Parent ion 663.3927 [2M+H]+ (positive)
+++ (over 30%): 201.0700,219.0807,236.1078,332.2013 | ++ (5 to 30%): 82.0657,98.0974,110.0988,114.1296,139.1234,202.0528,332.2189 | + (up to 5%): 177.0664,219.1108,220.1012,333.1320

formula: C15H29N3O3S
fragments: 139.1234 C8H15N2+; 114.1296 C7H16N+; 110.0988 C7H12N+; 98.0974 C6H12N+; 82.0657 C5H8N+
smiles: CC1CCC(NS(=O)(=O)CC(=O)N2CCC(N)CC2C)CC1
name: 2-(4-amino-2-methylpiperidin-1-yl)-N-(4-methylcyclohexyl)-2-oxoethane-1-sulfonamide
instrument: Bruker timsTOF Pro 2
collision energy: 60 eV
ccs: 258.6
